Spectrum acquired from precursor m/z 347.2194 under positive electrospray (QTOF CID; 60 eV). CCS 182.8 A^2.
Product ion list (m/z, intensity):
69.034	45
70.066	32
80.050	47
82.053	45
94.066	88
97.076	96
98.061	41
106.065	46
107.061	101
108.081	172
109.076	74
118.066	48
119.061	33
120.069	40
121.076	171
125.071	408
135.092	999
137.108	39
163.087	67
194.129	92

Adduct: [M+NH4]+
Precursor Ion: C17H27N6O2+
Fragments: 194.129 C10H16N3O+; 135.092 C8H11N2+; 125.071 C6H9N2O+; 121.076 C7H9N2+; 109.076 C6H9N2+; 107.061 C6H7N2+; 97.076 C5H9N2+; 94.066 C6H8N+
Formula: C17H23N5O2
Smiles: C1CC(C(N)=O)CCN1C(=O)NCCCc1nc2ccccc2[nH]1
